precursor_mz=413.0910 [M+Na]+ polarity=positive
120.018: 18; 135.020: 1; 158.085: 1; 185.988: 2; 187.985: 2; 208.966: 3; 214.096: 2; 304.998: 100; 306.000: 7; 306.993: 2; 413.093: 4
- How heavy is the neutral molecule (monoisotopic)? 390.1014
- Which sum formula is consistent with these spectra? C19H20Cl2N4O
- Which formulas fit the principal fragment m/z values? 304.998 C11H8Cl2N4NaO+
- Index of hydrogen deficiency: 11
- Identify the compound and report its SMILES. Cc1nc(C(=O)N2CC(C3CC3)C2C2CC2)nn1-c1c(Cl)cccc1Cl
- Which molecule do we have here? 1-(2,6-dichlorophenyl)-3-(2,3-dicyclopropylazetidine-1-carbonyl)-5-methyl-1H-1,2,4-triazole
- Instrument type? Bruker timsTOF Pro 2
- CE: 40 eV
- Collision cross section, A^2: 203.9
